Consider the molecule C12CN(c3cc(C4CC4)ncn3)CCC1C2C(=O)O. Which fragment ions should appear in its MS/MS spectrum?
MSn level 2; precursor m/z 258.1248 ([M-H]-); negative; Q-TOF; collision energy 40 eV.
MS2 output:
  [90.035,4.0]
  [92.050,4.5]
  [107.061,3.0]
  [117.047,3.4]
  [133.077,31.8]
  [134.072,17.1]
  [143.062,4.1]
  [157.078,10.8]
  [159.094,35.9]
  [160.088,2.8]
  [183.093,13.1]
  [185.109,100.0]
  [186.107,18.7]
  [214.135,2.3]
